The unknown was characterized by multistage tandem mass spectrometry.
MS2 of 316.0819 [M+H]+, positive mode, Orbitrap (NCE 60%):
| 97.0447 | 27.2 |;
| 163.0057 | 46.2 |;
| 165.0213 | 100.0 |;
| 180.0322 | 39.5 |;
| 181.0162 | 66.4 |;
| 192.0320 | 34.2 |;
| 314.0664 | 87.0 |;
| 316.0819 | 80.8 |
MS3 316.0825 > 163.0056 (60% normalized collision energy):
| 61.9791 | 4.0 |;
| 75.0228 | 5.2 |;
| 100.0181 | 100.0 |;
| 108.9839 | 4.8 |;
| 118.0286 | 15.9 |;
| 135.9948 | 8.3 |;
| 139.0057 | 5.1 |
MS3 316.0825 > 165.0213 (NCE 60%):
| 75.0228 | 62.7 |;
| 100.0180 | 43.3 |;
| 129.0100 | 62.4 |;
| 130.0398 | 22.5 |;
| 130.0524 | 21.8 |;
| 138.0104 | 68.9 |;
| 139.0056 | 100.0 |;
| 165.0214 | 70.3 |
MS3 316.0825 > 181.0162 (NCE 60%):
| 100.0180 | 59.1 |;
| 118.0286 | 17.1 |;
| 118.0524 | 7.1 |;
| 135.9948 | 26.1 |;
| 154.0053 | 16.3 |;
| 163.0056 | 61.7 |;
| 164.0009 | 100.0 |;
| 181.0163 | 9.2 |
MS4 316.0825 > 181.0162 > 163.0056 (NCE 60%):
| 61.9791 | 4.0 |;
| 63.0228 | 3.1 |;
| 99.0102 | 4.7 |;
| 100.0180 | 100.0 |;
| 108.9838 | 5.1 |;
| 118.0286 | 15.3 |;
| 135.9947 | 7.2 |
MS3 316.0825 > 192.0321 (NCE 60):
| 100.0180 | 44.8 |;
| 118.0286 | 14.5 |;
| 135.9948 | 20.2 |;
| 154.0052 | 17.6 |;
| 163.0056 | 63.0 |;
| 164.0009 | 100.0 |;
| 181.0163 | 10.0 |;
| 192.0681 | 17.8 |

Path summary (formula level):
C14H14ClF3N3+ -(C6H10F3N)-> C8H4ClN2+
C14H14ClF3N3+ -(C6H8F3N)-> C8H6ClN2+
C14H14ClF3N3+ -(C5H7F3)-> C9H7ClN3+
What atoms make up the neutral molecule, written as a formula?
C14H13ClF3N3
Give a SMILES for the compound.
FC(F)(F)C1CCN(c2cnc3cc(Cl)ccc3n2)CC1
